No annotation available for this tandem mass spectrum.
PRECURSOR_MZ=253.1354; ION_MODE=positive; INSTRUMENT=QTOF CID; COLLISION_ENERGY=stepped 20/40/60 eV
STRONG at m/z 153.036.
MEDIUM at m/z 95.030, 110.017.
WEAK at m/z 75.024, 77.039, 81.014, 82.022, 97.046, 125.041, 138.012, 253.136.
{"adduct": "[M+H]+", "neutral_mass": "252.1274", "formula": "C13H17FN2O2", "rdbe": "6", "smiles": "COc1ccc(C(=O)N2CCNC(C)C2)c(F)c1"}
